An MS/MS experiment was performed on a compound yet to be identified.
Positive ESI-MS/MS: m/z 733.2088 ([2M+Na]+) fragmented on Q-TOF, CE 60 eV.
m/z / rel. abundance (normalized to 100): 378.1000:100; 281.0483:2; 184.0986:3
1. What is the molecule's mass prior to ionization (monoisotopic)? 355.1090
2. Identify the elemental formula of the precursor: C32H42N2NaO12S2+
3. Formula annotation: C16H21NO6S
4. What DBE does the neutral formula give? 7
5. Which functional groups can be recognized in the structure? carboxylic acid, amide, sulfone, methoxy, benzene ring, pyrrolidine
6. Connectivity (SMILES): COc1ccc(S(=O)(=O)CC(C)C(=O)N2CCC(C(=O)O)C2)cc1
